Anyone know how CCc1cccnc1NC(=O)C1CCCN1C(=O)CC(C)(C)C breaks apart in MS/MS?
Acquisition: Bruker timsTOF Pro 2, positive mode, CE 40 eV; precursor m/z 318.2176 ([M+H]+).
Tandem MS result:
    70.066, 100
    99.081, 7
    123.092, 29
    175.087, 6
    196.134, 12
    202.134, 6
    203.118, 4
    220.145, 4
Collision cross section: 177.7
